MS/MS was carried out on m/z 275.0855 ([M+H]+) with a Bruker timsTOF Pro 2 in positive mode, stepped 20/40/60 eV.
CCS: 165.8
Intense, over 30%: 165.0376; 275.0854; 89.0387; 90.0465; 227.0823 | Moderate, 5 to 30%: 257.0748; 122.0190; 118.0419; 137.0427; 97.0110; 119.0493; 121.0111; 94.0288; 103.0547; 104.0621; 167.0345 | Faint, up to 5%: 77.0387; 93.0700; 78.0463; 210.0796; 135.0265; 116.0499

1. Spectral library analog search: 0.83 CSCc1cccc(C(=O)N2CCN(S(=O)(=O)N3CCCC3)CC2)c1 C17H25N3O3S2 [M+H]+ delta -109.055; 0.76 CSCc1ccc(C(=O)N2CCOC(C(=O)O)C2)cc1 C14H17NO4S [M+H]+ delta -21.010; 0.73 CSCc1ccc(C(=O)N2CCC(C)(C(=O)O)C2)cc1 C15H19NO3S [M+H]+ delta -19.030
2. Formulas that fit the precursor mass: C14H14N2O2S (+2.3 ppm), C12H16FO4P (+4.4 ppm), C9H15ClN6S (+5.4 ppm), C8H17Cl2FN4O (+6.9 ppm); 39 CHNOPSFCl formulas within 10 ppm
3. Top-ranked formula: C14H14N2O2S
4. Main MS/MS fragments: 257.0748 C14H13N2OS+, 227.0823 C13H11N2O2+, 165.0376 C9H9OS+, 90.0465 C7H6+, 89.0387 C7H5+
5. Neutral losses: H2O (water) to 257.0748; CH4S (methanethiol) to 227.0823
6. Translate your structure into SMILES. CSCc1cccc(C(=O)Nc2ncccc2O)c1
